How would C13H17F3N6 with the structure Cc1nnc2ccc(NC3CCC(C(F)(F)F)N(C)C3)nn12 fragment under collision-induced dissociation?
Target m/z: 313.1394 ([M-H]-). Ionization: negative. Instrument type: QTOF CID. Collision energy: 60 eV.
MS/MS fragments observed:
Dominant (> 30 %): m/z 133.052 [C6H5N4-], 148.064 [C6H6N5-], 174.078 [C8H8N5-]
Intermediate (5–30 %): m/z 105.046, 106.041, 118.041 [C6H4N3-], 120.056, 121.051 [C5H5N4-], 131.048, 132.044 [C6H4N4-], 132.057, 147.067 [C7H7N4-]
Minor (≤ 5 %): m/z 68.996 [CF3-], 78.022, 104.038, 117.045
